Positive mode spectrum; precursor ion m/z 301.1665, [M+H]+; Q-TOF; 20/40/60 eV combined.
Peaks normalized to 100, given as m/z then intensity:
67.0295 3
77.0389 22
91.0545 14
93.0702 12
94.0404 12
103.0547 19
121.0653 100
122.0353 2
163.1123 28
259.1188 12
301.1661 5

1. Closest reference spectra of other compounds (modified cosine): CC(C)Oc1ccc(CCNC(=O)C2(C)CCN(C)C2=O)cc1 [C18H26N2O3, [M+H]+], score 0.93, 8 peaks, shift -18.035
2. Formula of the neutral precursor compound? C16H20N4O2
3. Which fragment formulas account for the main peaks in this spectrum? 259.1188 C13H15N4O2+; 163.1123 C11H15O+; 121.0653 C8H9O+; 103.0547 C8H7+; 94.0404 C4H4N3+; 93.0702 C7H9+; 91.0545 C7H7+; 77.0389 C6H5+
4. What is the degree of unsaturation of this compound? 9
5. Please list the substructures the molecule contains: amide; benzene ring
6. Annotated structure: CC(C)Oc1ccc(CCNC(=O)c2nccnc2N)cc1
